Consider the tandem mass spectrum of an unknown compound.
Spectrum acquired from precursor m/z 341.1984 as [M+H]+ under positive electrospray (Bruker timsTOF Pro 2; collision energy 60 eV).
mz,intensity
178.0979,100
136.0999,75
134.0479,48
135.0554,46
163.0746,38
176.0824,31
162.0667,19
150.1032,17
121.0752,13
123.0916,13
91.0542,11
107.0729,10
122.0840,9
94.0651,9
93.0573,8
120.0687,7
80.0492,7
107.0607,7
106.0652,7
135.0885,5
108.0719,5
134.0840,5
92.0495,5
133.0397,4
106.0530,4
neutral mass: 340.1899
precursor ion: C19H25N4O2+
fragments: 178.0979 C9H12N3O+, 176.0824 C9H10N3O+, 162.0667 C8H8N3O+, 150.1032 C8H12N3+, 136.0999 C8H12N2+, 135.0554 C7H7N2O+, 134.0479 C7H6N2O+, 121.0752 C7H9N2+
diagnostic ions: 91.0542 = benzyl/tropylium
formula: C19H24N4O2
rdbe: 10
groups: methoxy, aniline nitrogen, urea, benzene ring, pyridine
smiles: COc1ccccc1C1CC1NC(=O)NCc1ccnc(N(C)C)c1
